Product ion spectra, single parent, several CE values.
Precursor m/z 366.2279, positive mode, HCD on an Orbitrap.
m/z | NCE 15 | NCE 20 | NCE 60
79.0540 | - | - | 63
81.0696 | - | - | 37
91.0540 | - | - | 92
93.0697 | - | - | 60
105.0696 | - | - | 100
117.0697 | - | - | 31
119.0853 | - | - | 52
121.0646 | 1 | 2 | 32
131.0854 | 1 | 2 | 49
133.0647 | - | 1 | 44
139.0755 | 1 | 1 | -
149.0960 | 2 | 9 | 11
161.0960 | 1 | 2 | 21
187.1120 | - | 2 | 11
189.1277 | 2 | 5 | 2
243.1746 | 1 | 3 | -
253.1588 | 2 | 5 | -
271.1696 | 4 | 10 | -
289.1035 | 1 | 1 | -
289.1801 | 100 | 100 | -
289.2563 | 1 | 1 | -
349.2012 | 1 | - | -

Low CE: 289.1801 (C18H25O3+) most intense. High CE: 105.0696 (C8H9+) most intense.
- Which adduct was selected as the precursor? [M+NH4]+
- State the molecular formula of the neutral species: C20H28O5
- Write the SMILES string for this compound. CCC=CCC1C(=O)C=CC1(CCCCC1CCC(=O)O1)OC(C)=O
- Name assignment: 2(3H)-Furanone, 5-[4-[1-(acetyloxy)-4-oxo-5-[(2Z)-2-penten-1-yl]-2-cyclopenten-1-yl]butyl]dihydro-
